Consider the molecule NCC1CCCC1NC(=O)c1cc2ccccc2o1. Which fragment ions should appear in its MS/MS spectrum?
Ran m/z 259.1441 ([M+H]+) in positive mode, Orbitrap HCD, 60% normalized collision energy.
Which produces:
> 79.0539  0.07
> 81.0695  0.16
> 89.0382  0.18
> 91.0539  0.05
> 119.0488  0.03
> 145.0280  1.00
> 162.0547  0.02
